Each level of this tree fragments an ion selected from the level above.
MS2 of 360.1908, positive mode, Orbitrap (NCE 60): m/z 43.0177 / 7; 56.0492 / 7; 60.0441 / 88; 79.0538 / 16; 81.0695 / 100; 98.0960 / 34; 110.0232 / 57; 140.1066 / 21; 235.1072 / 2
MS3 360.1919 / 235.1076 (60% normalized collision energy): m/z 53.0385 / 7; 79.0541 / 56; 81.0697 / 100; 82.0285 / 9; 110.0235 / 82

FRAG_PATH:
C19H26N3O4+, minus C7H11NO gives C12H15N2O3+
State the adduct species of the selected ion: [M+H]+. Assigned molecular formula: C19H25N3O4. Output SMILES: CC(=O)NC1CCC(NC(=O)CN2C(=O)C3C4C=CC(C4)C3C2=O)CC1.
